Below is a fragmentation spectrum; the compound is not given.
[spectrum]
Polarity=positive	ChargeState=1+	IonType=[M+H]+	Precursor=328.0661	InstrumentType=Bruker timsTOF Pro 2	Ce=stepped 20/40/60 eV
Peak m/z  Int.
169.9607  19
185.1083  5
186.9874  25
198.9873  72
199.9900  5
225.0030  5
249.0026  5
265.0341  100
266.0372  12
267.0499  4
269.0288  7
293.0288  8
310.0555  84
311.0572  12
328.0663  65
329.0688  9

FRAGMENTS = 310.0555 C13H17BrN3O+; 265.0341 C12H14BrN2+; 198.9873 C7H8BrN2+
FORMULA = C13H18BrN3O2
RDBE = 6
SMILES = Cc1ccnc(N2CCCC(O)(CC(N)=O)C2)c1Br
